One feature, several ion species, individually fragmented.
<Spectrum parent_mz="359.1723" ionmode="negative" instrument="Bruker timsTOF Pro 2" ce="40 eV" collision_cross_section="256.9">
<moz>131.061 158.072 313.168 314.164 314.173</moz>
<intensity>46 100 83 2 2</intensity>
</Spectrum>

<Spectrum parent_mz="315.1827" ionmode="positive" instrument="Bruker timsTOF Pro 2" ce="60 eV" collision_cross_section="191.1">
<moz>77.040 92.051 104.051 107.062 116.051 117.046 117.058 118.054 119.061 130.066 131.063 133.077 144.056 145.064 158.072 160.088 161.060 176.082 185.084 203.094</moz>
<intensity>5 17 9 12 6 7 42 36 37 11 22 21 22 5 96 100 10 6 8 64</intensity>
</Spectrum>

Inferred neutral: 314.1741 from 359.1723 as [M+HCOO]-; 314.1754 from 315.1827 as [M+H]+
Formula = C17H22N4O2
Fragments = from the [M+HCOO]- precursor, 313.168 C17H21N4O2-, 158.072 C9H8N3-, 131.061 C8H7N2-
Smiles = Cn1cc(-c2cncc(C(=O)NC3CCC(CO)CC3)c2)cn1
